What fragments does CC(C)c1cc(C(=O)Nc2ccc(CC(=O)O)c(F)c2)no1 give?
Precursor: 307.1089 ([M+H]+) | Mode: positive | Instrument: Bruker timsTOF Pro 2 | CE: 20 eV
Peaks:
• {124.056, 1000}
• {138.056, 963}
• {152.051, 111}
• {156.066, 290}
• {196.042, 55}
• {261.104, 591}
• {289.098, 177}
• {307.109, 425}
CCS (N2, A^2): 176.3
